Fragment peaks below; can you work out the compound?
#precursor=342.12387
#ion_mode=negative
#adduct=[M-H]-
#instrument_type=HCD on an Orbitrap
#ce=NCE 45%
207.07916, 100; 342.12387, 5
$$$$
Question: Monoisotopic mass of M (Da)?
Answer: 343.1321
Question: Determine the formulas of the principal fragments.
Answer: 207.07916 C13H9N3-
Question: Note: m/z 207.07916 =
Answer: C13H9N3-
Question: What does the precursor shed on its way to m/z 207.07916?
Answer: C8H7O2
Question: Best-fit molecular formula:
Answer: C21H17N3O2
Question: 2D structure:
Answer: c1cc(NCc2ccc3c(c2)OCO3)cc(-c2nc3ccccc3[nH]2)c1
Question: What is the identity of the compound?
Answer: 3-(1H-benzimidazol-2-yl)-N-(1,3-benzodioxol-5-ylmethyl)aniline
